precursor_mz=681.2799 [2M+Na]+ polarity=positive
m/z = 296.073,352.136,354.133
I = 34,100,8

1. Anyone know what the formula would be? C16H24FNO3S
2. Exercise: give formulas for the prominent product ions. 296.073 C12H16FNNaO3S+
3. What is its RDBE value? 5
4. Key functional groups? amide, sulfone, benzene ring, aryl fluoride
5. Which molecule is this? 2-(4-fluorophenyl)-2-methyl-N-[2-(2-methylpropane-2-sulfonyl)ethyl]propanamide
6. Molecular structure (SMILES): CC(C)(C(=O)NCCS(=O)(=O)C(C)(C)C)c1ccc(F)cc1
7. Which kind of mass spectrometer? Bruker timsTOF Pro 2
8. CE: 20/40/60 eV combined
9. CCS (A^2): 256.4
